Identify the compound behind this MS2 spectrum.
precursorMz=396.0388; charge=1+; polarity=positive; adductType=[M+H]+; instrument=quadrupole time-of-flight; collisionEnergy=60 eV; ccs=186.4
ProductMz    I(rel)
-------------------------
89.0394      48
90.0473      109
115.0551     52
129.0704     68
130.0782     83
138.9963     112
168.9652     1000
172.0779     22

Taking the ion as [M+H]+, the neutral mass is 396.0388 - 1.0073 = 395.0315 Da.
Elemental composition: C16H18BrN3O2S, +3.1 ppm, RDBE 9.
Taking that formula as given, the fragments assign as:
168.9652 C7H6Br+, loss of C9H13N3O2S
138.9963 C5H3N2OS+, loss of C11H16BrNO
130.0782 C10H10+, loss of C6H9BrN3O2S
129.0704 C10H9+, loss of C6H10BrN3O2S
115.0551 C9H7+, loss of C7H12BrN3O2S
90.0473 C7H6+, loss of C9H13BrN3O2S
89.0394 C7H5+, loss of C9H14BrN3O2S
Compound: COCc1csc(NC(=O)N2CC(Cc3ccccc3Br)C2)n1; Formula: C16H18BrN3O2S
